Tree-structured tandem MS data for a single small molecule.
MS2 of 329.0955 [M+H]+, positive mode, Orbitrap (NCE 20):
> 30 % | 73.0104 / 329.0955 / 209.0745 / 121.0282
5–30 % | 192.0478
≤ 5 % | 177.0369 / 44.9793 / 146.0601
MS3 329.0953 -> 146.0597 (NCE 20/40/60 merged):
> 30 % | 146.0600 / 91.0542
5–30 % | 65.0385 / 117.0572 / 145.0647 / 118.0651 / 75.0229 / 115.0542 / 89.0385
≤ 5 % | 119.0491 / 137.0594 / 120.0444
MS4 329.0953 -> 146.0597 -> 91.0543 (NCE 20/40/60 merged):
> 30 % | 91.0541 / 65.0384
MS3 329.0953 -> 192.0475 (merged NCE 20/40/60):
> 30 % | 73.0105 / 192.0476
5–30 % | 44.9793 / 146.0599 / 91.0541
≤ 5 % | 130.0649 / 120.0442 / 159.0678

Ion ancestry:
C17H17N2O3S+ -(C8H9NO2S)-> C9H8NO+ -(C2HNO)-> C7H7+
C17H17N2O3S+ -(C7H7NO2)-> C10H10NOS+
Q: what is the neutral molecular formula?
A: C17H16N2O3S
Q: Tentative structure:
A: c1ccc(OC2CSC2)cc1C=NNC(=O)c1ccccc1O
